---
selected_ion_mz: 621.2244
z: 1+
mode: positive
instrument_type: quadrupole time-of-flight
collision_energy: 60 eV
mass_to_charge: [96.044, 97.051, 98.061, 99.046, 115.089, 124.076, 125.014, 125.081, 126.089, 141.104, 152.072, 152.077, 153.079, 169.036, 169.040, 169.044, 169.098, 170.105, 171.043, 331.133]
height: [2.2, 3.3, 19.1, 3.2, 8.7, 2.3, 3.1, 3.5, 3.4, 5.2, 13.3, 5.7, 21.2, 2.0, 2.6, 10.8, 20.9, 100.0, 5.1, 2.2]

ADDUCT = [2M+H]+
FORMULA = C15H19ClN2O3
FRAGMENTS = 170.105 C8H14N2O2+; 169.098 C8H13N2O2+; 152.072 C8H10NO2+; 115.089 C5H11N2O+; 98.061 C5H8NO+
NAME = 2-(4-chloro-2-methylphenoxy)-N-(6-oxopiperidin-3-yl)propanamide
SMILES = Cc1cc(Cl)ccc1OC(C)C(=O)NC1CCC(=O)NC1
